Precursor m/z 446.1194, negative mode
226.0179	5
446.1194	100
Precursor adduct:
[M-H]-
Candidate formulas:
C12H24F2N7O5PS (+0.3 ppm), C21H22FN3O5S (+0.6 ppm), C10H22ClF4N7O6 (+2.4 ppm), C26H19F2NO4 (-3.4 ppm), C16H22F5N3O4S (+3.5 ppm); 127 CHNOPSFCl formulas within 5 ppm
Anyone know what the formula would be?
C21H22FN3O5S
Which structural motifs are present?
amide; lactam; sulfonamide; benzene ring; pyrrolidine; aryl fluoride
Propose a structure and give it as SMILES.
Cc1ccc(NC(=O)C2CCCN2S(=O)(=O)c2cc3c(cc2C)NC(=O)CO3)cc1F
Which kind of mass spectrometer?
Orbitrap ID-X
CE:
NCE 20%
